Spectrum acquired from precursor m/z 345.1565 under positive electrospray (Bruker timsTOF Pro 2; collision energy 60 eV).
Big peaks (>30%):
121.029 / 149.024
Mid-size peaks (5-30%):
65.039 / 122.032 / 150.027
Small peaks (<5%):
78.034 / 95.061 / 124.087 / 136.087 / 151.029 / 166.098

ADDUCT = [M+H]+
FORMULA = C17H20N4O4
SMILES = Cc1n[nH]c(C2CCOC2CN(C)C(=O)c2ccc3c(c2)OCO3)n1
